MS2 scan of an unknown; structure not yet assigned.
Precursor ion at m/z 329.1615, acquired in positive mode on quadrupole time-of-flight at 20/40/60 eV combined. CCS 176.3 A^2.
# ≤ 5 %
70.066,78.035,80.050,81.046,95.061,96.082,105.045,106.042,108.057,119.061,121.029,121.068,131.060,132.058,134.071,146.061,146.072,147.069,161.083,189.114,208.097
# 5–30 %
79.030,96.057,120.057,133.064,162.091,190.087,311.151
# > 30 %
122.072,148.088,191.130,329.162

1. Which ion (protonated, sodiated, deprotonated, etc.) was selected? [M+H]+
2. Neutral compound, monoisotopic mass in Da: 328.1535
3. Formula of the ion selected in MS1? C17H21N4O3+
4. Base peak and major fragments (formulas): 191.130 C10H15N4+, 148.088 C8H10N3+, 122.072 C6H8N3+
5. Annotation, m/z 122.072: C6H8N3+
6. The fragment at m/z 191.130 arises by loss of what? C7H6O3
7. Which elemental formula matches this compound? C17H20N4O3
8. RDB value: 10
9. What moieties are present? carboxylic acid, tertiary amine, aniline nitrogen, benzene ring, piperazine, pyrimidine
10. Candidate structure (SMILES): O=C(O)c1ccccc1OCCN1CCN(c2ncccn2)CC1
